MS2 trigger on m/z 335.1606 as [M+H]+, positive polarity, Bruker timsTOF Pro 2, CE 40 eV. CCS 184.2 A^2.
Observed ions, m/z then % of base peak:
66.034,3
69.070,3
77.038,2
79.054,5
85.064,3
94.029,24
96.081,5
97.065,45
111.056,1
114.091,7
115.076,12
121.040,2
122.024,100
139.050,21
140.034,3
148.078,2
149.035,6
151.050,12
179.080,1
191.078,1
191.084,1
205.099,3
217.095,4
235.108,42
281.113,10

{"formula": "C17H22N2O5", "groups": "carboxylic acid; amide; pyridine", "name": "2-[(2-cyclobutoxypyridin-4-yl)formamido]-2-(oxan-3-yl)acetic acid", "smiles": "O=C(NC(C(=O)O)C1CCCOC1)c1ccnc(OC2CCC2)c1"}
